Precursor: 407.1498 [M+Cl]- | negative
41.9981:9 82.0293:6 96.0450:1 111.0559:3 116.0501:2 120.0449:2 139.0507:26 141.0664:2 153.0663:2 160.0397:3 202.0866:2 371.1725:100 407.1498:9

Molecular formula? C19H24N4O4
What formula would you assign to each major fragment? 371.1725 C19H23N4O4-; 139.0507 C6H7N2O2-; 41.9981 CNO-
Connectivity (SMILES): CC(C)C(NC(=O)c1ccccc1)C(=O)NCc1cc(=O)n(C)c(=O)n1C
Instrument: Orbitrap ID-X
Energy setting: stepped or merged NCE 15/20/60
